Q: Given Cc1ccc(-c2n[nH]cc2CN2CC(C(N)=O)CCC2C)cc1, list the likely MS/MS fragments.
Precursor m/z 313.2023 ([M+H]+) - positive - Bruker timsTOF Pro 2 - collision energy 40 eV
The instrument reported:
over 30%: 126.0918 [C7H12NO+]; 143.1183 [C7H15N2O+]; 144.0814; 171.0923 [C11H11N2+]
5 to 30%: 98.0971 [C6H12N+]; 114.0918 [C6H12NO+]; 154.0655 [C11H8N+]; 156.0687 [C10H8N2+]
Collision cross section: 176.1
